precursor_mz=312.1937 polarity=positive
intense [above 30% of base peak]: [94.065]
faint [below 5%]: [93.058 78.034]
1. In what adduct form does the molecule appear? [M+H]+
2. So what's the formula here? C16H21N7
3. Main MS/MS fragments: 94.065 C6H8N+
4. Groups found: tertiary amine, piperazine
5. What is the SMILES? c1ncc2nc(C)nn2c1N1CCN(Cc2ccn(C)c2)CC1
6. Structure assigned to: 1-[(1-methyl-1H-pyrrol-3-yl)methyl]-4-{2-methyl-[1,2,4]triazolo[1,5-a]pyrazin-5-yl}piperazine
7. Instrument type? Bruker timsTOF Pro 2
8. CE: 40 eV
9. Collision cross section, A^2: 174.6
